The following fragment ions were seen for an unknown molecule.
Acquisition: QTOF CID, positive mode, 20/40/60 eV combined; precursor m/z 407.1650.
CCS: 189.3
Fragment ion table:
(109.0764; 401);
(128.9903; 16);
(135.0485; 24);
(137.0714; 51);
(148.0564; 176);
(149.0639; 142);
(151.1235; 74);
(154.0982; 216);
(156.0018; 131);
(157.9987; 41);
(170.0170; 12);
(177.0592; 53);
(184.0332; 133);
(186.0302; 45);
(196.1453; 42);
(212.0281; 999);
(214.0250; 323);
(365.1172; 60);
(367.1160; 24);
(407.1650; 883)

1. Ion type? [M+H]+
2. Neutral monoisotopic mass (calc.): 406.1572
3. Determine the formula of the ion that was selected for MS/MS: C20H25ClFN4O2+
4. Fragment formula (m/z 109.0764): C6H9N2+
5. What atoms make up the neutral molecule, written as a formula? C20H24ClFN4O2
6. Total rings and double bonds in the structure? 10
7. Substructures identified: amide; lactam; benzene ring; pyrazole; aryl fluoride; aryl chloride
8. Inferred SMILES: Cc1nn(C(C)C)c(C)c1CC(=O)NC1CC(=O)N(c2ccc(Cl)c(F)c2)C1
